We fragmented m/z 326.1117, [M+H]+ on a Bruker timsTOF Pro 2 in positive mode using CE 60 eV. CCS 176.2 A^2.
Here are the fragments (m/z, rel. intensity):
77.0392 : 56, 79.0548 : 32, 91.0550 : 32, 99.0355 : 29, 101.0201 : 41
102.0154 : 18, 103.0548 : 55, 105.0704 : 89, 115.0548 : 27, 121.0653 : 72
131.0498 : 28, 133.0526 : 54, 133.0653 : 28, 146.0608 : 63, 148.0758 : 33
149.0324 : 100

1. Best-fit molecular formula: C15H14F3N3O2
2. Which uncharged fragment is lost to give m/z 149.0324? C10H11NO2
3. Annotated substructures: amide, phenol, benzene ring, pyrazole, trifluoromethyl
4. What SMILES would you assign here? O=C(Cn1ccc(C(F)(F)F)n1)N1CCc2ccc(O)cc2C1
